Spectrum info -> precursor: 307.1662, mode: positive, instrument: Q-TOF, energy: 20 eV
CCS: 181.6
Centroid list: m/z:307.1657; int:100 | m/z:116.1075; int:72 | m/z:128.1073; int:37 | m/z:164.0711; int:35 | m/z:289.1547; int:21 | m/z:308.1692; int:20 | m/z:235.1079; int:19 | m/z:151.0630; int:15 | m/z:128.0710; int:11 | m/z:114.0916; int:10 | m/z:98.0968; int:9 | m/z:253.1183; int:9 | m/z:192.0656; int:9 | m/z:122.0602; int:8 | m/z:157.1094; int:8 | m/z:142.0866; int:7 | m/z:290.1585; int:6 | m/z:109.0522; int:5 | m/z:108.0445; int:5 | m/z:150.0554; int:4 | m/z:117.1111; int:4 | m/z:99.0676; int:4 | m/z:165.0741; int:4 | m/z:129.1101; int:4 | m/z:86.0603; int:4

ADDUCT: [M+H]+
FRAGMENTS: 289.1547 C16H21N2O3+; 235.1079 C12H15N2O3+; 164.0711 C9H10NO2+; 128.1073 C7H14NO+; 116.1075 C6H14NO+
NEUTRAL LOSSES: H2O (water) to 289.1547
FORMULA: C16H22N2O4
NAME: N-{4-[2-(2-ethylmorpholin-4-yl)-2-oxoethoxy]phenyl}acetamide
SMILES: C1C(CC)OCCN1C(=O)COc1ccc(NC(C)=O)cc1
